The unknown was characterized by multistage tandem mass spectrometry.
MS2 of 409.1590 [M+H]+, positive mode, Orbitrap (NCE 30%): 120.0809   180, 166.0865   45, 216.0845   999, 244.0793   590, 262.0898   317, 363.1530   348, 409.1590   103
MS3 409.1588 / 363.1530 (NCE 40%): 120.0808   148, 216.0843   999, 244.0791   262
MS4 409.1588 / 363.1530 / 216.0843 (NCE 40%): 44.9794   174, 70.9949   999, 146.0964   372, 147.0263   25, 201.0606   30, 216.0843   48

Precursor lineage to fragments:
C23H25N2O3S+, minus CH2O2 gives C22H23N2OS+, minus C9H9NO gives C13H14NS+
Formula:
C23H24N2O3S
Identify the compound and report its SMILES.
c1(CC(NC(=O)Cc2csc(-c3ccc(C(C)C)cc3)n2)C(=O)O)ccccc1
